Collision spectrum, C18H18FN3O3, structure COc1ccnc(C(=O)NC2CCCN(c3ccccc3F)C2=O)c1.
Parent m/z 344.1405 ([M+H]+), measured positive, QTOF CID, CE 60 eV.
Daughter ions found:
**HIGH (> 30 %)** 108.0453, 122.0407 [C7H5FN+], 164.0881 [C10H11FN+]
**MID (5–30 %)** 93.0216, 95.0302 [C6H4F+], 124.0568 [C7H7FN+], 162.0725 [C10H9FN+]
**LOW (≤ 5 %)** 102.0347, 148.0565 [C9H7FN+]
